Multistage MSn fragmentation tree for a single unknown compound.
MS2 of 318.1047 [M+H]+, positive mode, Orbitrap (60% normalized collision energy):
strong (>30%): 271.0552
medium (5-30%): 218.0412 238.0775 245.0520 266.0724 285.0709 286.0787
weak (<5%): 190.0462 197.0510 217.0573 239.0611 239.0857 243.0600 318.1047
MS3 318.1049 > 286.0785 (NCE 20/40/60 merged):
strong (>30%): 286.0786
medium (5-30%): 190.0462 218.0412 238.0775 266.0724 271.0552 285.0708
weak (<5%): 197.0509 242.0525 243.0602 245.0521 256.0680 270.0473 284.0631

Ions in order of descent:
C16H14F2N3O2+ -(CH4O)-> C15H10F2N3O+
- Anyone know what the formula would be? C16H13F2N3O2
- Inferred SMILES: COC(=O)c1cc2c(ncn2C)c(F)c1Nc1ccccc1F
- Known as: methyl 4-fluoro-5-((2-fluorophenyl)amino)-1-methyl-1H-benzo[d]imidazole-6-carboxylate
